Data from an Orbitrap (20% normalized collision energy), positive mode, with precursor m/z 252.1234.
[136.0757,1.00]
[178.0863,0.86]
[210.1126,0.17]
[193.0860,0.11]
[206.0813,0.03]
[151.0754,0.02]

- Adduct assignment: [M+H]+
- Formulas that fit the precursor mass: C13H17NO4 (+1.5 ppm), C11H19F2NOS (+2.3 ppm), C14H13N5 (-3.9 ppm); 5 CHNOPSFCl formulas within 5 ppm
- Give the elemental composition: C13H17NO4
- Proposed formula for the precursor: C13H18NO4+
- Interpreted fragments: 210.1126 C11H16NO3+; 206.0813 C11H12NO3+; 193.0860 C11H13O3+; 178.0863 C10H12NO2+; 136.0757 C8H10NO+
- Neutral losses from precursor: C2H2O (ketene) to 210.1126, C2H6O (ethanol) to 206.0813
- Class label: Carboxylic acids and derivatives / Amino acids, peptides, and analogues
- Any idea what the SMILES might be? CCOC(=O)C(Cc1ccc(O)cc1)NC(C)=O
